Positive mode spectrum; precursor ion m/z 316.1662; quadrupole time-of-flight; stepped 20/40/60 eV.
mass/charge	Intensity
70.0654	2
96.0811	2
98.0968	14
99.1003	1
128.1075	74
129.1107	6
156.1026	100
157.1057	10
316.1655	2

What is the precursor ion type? [M+H]+. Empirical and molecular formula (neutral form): C17H21N3O3. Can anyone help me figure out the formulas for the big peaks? 156.1026 C8H14NO2+; 128.1075 C7H14NO+; 98.0968 C6H12N+. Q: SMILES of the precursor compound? COC(=O)C1CCCCN1Cc1nc(Cc2ccccc2)no1.
